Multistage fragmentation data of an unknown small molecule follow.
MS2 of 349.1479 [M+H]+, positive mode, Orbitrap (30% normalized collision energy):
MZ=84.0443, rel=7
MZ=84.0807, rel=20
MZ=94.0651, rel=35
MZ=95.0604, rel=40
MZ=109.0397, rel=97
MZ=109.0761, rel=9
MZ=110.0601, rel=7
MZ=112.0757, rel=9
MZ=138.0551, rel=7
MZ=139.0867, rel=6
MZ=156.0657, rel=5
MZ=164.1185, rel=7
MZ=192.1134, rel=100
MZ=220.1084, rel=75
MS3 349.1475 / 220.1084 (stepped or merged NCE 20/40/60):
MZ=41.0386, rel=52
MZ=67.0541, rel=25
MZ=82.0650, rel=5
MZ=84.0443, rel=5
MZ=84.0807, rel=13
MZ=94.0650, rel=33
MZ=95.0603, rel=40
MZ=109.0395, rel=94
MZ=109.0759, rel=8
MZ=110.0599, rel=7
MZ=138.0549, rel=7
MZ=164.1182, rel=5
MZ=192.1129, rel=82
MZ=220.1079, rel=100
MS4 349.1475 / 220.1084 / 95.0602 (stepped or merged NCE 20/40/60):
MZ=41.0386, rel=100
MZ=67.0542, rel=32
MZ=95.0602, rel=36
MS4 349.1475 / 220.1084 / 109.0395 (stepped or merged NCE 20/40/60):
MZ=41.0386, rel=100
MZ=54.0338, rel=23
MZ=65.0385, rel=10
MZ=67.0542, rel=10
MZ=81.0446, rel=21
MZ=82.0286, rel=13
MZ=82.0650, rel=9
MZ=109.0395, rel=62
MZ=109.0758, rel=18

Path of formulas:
C17H19F2N4O2+, minus C6H5F2N gives C11H14N3O2+, minus C6H7NO2 gives C5H7N2+
C17H19F2N4O2+, minus C6H5F2N gives C11H14N3O2+, minus C6H9NO gives C5H5N2O+
{"formula": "C17H18F2N4O2", "smiles": "O=C(Nc1cc(F)ccc1F)N1CCCC(c2nc(C3CC3)no2)C1", "name": "3-(3-cyclopropyl-1,2,4-oxadiazol-5-yl)-N-(2,5-difluorophenyl)piperidine-1-carboxamide"}
